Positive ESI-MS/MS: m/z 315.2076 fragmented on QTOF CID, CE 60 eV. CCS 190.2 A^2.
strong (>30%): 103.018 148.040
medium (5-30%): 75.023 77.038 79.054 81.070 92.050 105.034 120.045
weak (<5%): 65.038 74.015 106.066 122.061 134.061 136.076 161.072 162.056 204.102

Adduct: [M+H-H2O]+
Diagnostic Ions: 105.034 = benzoyl; 77.038 = phenyl
Formula: C19H28N2O3
Rdbe: 7
Smiles: CN(CC1(O)CCCC1)C(=O)c1ccc(C(=O)NC(C)(C)C)cc1
